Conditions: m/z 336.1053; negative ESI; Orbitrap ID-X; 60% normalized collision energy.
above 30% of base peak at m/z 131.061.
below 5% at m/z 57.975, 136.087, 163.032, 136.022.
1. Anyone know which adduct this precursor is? [M+Cl]-
2. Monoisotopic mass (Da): 301.1361
3. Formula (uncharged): C15H19N5S
4. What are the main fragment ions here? 57.975 CNS-
5. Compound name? 2-(3,6-dimethyl-2-pyrazinyl)-2-methyl-N-(4-methylphenyl)hydrazinecarbothioamide
6. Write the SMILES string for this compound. Cc1ccc(NC(=S)NN(C)c2nc(C)cnc2C)cc1
